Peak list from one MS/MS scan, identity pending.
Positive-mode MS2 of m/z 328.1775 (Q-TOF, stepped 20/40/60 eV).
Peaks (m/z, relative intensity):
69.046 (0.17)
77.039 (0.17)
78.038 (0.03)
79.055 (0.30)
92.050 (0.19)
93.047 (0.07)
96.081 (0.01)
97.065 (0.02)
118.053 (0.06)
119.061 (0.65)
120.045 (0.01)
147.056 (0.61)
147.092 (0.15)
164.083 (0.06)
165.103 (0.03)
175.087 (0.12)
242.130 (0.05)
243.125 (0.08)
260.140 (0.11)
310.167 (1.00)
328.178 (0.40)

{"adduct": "[M+H]+", "formula": "C17H21N5O2", "smiles": "O=C(NC1CC(Cn2cccn2)CC1O)c1cnc(C2CC2)nc1", "name": "rac-2-cyclopropyl-N-[(1R,2R)-2-hydroxy-4-[(1H-pyrazol-1-yl)methyl]cyclopentyl]pyrimidine-5-carboxamide"}
